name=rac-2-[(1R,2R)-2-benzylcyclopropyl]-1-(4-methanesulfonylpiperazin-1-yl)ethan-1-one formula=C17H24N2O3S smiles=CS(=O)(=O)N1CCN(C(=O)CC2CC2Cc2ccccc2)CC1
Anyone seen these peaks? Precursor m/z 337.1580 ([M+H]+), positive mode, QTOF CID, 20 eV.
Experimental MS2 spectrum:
large (30-100%): m/z 131.086 [C10H11+] 145.101 [C11H13+] 165.070 [C5H13N2O2S+] 173.096 [C12H13O+] 337.158 [C17H25N2O3S+]
medium (5-30%): m/z 91.055 [C7H7+] 129.070 [C10H9+] 155.086 [C12H11+] 191.048 [C6H11N2O3S+]
small (0-5%): m/z 87.092 [C4H11N2+]
